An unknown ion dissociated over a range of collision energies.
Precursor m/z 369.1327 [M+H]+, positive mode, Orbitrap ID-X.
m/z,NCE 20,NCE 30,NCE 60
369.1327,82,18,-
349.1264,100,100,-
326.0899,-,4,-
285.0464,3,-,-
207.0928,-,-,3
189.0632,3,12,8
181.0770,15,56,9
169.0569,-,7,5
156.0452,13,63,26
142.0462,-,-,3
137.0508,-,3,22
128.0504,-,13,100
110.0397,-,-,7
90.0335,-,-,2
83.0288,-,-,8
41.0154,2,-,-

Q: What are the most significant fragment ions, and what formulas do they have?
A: 349.1264 C17H16F3N4O+, 189.0632 C8H8F3N2+, 181.0770 C9H10FN2O+, 137.0508 C7H6FN2+
Q: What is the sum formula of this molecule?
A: C17H16F4N4O
Q: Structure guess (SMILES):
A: Cc1cnc(C(=O)N2CCN(c3ccc(C(F)(F)F)cn3)CC2)c(F)c1
